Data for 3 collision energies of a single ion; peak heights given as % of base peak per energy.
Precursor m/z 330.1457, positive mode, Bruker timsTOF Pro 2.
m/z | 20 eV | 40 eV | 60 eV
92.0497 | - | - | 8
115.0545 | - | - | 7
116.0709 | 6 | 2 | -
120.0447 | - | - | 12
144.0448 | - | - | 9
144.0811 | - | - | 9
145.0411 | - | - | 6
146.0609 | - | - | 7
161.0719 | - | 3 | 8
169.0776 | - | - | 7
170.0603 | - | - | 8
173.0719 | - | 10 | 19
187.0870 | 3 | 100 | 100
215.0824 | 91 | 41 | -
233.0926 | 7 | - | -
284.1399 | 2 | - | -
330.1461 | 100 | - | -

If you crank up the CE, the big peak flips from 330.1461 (C17H20N3O4+) to 187.0870 (C11H11N2O+).
1. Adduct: [M+H]+
2. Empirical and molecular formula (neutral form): C17H19N3O4
3. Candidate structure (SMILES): O=C(O)C1CCCN1C(=O)CCCc1nc2ccccc2c(=O)[nH]1
4. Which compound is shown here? (2R)-1-[4-(4-oxo-3,4-dihydroquinazolin-2-yl)butanoyl]pyrrolidine-2-carboxylic acid
